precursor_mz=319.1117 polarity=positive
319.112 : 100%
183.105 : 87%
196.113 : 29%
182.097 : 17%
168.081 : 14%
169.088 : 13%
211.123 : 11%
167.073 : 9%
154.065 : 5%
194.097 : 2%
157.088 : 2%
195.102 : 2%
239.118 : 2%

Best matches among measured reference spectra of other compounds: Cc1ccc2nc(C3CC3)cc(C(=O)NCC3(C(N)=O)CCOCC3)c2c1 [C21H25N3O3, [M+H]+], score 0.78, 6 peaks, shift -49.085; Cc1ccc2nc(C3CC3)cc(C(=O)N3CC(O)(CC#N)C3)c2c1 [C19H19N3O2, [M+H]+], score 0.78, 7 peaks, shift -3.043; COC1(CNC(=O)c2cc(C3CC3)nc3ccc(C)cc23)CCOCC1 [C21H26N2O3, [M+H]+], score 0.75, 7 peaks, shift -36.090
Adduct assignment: [M+H]+
Provide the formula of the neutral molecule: C16H18N2O3S
Exercise: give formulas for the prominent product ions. 211.123 C14H15N2+, 168.081 C12H10N+, 154.065 C11H8N+
Structure, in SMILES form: N(CCS(C)(=O)=O)C(=O)c1cc(C2CC2)nc2ccccc12
Instrument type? Bruker timsTOF Pro 2
Collision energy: stepped 20/40/60 eV
CCS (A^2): 173.1
